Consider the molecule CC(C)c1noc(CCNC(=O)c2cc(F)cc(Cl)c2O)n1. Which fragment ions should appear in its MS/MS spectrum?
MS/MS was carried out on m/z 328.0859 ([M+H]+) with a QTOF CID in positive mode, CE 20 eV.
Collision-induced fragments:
strong (>30%): 139.0870 190.0070
medium (5-30%): 328.0862 156.1134 172.9806
weak (<5%): 202.0071 244.0181 97.0395
CCS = 172.2
